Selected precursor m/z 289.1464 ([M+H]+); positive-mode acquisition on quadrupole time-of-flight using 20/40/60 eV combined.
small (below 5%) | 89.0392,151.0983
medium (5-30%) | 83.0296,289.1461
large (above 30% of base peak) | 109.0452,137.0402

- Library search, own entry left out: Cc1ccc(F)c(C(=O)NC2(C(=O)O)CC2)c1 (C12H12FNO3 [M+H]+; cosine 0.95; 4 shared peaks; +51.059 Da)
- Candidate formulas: C17H21ClN2 (-0.7 ppm), C14H24O4S (-1.4 ppm), C15H17FN4O (+1.7 ppm), C8H22FN4O4P (+9.9 ppm); 23 CHNOPSFCl formulas within 10 ppm
- Which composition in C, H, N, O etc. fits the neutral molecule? C15H17FN4O
- Write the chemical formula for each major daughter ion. 137.0402 C8H6FO+; 109.0452 C7H6F+
- Are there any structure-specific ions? 109.0452 = fluorobenzyl
- Degree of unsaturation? 9
- Structure, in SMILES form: c1cc(F)cc(C)c1C(=O)N1CCCCC1c1nc[nH]n1
